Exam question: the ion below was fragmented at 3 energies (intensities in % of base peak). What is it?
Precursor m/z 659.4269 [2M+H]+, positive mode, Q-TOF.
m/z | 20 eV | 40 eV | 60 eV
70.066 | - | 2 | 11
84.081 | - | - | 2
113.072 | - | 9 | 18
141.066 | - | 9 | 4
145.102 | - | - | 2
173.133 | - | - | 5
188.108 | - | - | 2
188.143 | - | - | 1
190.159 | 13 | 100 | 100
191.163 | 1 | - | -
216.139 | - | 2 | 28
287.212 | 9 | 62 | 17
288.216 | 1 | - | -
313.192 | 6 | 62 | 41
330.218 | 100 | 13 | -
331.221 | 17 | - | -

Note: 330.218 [C19H28N3O2+] is the top peak at low CE, replaced by 190.159 [C13H20N+] once the energy is high.
{"fragments": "330.218 C19H28N3O2+; 313.192 C19H25N2O2+; 287.212 C18H27N2O+; 216.139 C14H18NO+; 190.159 C13H20N+; 113.072 C5H9N2O+; 70.066 C4H8N+", "formula": "C19H27N3O2", "smiles": "NC(=O)N1CCCC1C(=O)N1CCC(c2cc(C)cc(C)c2)CC1"}
